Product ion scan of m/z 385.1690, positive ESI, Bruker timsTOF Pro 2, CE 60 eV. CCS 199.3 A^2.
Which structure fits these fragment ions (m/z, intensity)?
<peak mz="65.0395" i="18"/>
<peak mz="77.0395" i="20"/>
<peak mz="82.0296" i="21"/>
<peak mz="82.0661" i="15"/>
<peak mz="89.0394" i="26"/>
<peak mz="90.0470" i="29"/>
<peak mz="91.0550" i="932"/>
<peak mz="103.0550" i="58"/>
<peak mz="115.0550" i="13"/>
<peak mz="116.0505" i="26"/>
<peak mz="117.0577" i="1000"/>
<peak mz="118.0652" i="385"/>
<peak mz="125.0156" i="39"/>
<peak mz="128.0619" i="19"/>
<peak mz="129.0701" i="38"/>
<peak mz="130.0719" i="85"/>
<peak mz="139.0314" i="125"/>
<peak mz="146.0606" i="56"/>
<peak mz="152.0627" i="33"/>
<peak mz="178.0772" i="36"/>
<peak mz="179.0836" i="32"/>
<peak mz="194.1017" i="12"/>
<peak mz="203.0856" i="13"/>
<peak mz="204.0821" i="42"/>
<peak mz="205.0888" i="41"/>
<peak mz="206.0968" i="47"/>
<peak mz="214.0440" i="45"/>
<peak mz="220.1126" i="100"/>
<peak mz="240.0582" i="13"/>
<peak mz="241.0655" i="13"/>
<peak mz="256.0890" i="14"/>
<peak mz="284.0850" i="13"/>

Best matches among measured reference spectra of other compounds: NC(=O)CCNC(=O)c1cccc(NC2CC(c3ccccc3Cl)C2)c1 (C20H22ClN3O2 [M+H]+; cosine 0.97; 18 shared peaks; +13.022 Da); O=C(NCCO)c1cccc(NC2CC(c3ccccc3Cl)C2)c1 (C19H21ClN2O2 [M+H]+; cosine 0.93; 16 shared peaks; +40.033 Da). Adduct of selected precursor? [M+H]+. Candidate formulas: C12H20N10O5 (-0.2 ppm), C15H27F2N2O5P (-2.2 ppm), C22H25ClN2O2 (+3.3 ppm), C10H19F3N10O3 (+6.1 ppm); 96 CHNOPSFCl formulas within 10 ppm. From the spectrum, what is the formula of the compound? C22H25ClN2O2. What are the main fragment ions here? 220.1126 C16H14N+; 139.0314 C8H8Cl+; 118.0652 C8H8N+; 117.0577 C8H7N+; 91.0550 C7H7+. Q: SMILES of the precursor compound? C1C(O)CCCN1C(=O)c1cccc(NC2CC(c3ccccc3Cl)C2)c1.
